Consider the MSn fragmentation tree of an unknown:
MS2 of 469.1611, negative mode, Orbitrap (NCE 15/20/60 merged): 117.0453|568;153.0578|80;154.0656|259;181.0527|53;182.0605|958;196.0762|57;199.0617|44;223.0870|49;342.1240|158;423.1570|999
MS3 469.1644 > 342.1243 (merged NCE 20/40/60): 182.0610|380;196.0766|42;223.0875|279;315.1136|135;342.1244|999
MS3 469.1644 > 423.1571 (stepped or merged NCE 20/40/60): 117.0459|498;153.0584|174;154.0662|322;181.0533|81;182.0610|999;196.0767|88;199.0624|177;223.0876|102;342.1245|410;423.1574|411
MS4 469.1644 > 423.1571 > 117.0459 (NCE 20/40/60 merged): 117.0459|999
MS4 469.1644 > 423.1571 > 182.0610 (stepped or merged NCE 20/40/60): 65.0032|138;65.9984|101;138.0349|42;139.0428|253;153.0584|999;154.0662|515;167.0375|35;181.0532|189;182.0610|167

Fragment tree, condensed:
C25H21N6O4- -(CH2O2)-> C24H19N6O2- -(C17H14N4O2)-> C7H5N2-
Selected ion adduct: [M+HCOO]-
MolecularFormula: C24H20N6O2
Predicted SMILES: Cc1ccc(-c2cc(C(=O)NCc3nncn3-c3ccccc3)c3c(C)noc3n2)cc1
